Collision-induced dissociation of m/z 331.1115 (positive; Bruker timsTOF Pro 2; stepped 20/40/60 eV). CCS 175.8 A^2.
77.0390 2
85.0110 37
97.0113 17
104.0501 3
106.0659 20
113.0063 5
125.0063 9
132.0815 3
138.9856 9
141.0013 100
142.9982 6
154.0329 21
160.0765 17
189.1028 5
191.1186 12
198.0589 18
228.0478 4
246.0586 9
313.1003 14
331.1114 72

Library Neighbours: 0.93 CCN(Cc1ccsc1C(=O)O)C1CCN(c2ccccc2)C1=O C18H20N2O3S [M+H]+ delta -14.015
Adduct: [M+H]+
Neutral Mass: 330.1038
Formula: C17H18N2O3S
Smiles: CN(Cc1ccsc1C(=O)O)C1CCN(c2ccccc2)C1=O
